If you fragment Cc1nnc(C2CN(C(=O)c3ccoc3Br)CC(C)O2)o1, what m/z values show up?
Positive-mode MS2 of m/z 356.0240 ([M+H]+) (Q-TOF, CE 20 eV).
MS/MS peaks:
127.051;2% (C5H7N2O2+)|172.924;100% (C5H2BrO2+)|182.093;8% (C8H12N3O2+)|229.982;59% (C8H9BrNO2+)|271.993;10% (C10H11BrNO3+)|314.014;4% (C11H13BrN3O3+)|356.025;84% (C13H15BrN3O4+)
